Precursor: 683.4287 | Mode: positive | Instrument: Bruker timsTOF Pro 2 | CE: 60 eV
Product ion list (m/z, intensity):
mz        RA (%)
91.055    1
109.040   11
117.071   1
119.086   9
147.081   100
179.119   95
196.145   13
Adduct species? [2M+H]+. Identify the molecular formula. C20H27N3O2. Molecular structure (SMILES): CCC(CC)n1nc(C(=O)NC2CCOc3c(C)cccc32)cc1C. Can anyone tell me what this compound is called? 5-methyl-N-[(4R)-8-methyl-3,4-dihydro-2H-1-benzopyran-4-yl]-1-(pentan-3-yl)-1H-pyrazole-3-carboxamide.
